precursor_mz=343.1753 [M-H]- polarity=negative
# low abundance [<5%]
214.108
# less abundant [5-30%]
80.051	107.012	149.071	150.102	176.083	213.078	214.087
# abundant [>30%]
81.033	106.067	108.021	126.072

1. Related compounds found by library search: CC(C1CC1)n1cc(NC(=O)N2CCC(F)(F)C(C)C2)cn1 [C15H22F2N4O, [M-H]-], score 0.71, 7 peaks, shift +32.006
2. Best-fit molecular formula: C16H23F3N4O
3. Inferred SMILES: CC(C1CC1)n1cc(NC(=O)N2CCC(C(F)(F)F)C2(C)C)cn1
4. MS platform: Bruker timsTOF Pro 2
5. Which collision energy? 40 eV
6. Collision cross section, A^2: 186.8
